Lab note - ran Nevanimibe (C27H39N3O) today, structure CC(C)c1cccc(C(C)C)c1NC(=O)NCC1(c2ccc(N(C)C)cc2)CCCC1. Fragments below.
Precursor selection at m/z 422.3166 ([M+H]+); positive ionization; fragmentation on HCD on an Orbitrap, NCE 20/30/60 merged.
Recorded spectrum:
mz,intensity,formula
202.1593,100,C14H20N+
134.0963,89,C9H12N+
98.0963,30,C6H12N+
301.2284,21,C19H29N2O+
81.0696,13,C6H9+
422.3173,7,C27H40N3O+
122.0964,5,C8H12N+
160.1122,4,C11H14N+
